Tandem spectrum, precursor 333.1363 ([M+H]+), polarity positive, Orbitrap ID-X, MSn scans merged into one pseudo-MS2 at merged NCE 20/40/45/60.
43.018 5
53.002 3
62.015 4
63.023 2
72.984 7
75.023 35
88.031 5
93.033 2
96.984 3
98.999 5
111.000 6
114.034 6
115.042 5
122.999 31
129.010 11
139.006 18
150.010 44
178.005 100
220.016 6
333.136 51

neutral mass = 332.1292
candidate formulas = C18H21ClN2O2 (-0.4 ppm), C10H23Cl2FN6O (-1.3 ppm), C12H21F4N2O2P (+4.1 ppm), C12H25FO7S (-4.5 ppm); 28 CHNOPSFCl formulas within 5 ppm
formula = C18H21ClN2O2
precursor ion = C18H22ClN2O2+
rdbe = 9
smiles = Cc1onc(-c2ccccc2Cl)c1C(=O)N1CC(C)CC(C)C1
